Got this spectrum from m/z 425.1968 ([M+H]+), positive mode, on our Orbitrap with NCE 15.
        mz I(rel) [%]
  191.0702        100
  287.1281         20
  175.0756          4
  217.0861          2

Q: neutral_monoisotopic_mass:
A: 424.1886
Q: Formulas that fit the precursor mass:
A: C25H28O6 (+2.2 ppm), C17H32F4O5S (-2.7 ppm), C14H27F2N8O3P (-3.9 ppm); 68 CHNOPSFCl formulas within 5 ppm
Q: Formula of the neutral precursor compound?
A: C25H28O6
Q: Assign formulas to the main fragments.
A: 287.1281 C17H19O4+, 191.0702 C11H11O3+, 175.0756 C11H11O2+
Q: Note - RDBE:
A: 12
Q: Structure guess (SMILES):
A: COc1ccc(C=CC(=O)C(C)(C)C(=O)C=Cc2ccc(OC)c(OC)c2)cc1OC
Q: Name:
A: FLLL31
